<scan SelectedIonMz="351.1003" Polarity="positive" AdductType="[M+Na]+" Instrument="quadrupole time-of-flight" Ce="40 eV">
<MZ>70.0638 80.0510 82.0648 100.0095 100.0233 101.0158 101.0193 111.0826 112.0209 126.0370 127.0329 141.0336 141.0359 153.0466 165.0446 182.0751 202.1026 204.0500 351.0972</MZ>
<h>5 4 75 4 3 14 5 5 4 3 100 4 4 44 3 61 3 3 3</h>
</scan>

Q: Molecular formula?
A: C15H16N6OS
Q: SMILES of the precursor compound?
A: c1ccc(-c2noc(CN3CCN(c4nccs4)CC3)n2)nc1
